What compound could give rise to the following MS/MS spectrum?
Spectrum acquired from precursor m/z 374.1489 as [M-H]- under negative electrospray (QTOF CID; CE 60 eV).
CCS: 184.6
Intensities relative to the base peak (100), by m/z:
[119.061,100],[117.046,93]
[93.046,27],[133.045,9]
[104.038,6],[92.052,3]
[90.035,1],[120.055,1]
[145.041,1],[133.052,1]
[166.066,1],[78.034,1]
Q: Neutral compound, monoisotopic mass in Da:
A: 375.1558
Q: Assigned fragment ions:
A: 119.061 C7H7N2-; 117.046 C7H5N2-; 93.046 C5H5N2-
Q: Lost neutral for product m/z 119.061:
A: C13H12F3NO
Q: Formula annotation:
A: C20H20F3N3O
Q: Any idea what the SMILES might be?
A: c1ccc(C(F)(F)F)c(C2CCCC2NC(=O)c2cncnc2C2CC2)c1
